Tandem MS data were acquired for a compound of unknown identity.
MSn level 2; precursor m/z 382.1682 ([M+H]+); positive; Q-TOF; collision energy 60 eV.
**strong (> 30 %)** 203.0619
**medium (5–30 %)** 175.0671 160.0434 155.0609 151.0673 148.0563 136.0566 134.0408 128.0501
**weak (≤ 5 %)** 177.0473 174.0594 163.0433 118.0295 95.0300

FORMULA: C20H20FN5O2
SMILES: N1(C(=O)c2cnn(-c3ccccc3F)c2C)CCC(Oc2cnccn2)CC1
